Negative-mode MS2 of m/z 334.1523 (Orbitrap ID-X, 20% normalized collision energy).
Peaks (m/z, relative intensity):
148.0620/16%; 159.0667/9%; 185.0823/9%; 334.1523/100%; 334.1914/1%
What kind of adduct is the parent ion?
[M-H]-
What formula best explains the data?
C16H17N9
Major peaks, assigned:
185.0823 C10H9N4-; 159.0667 C8H7N4-; 148.0620 C6H6N5-
Connectivity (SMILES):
c1nc(N2CCN(c3ncnc4c3ncn4C)CC2)c2[nH]ccc2n1
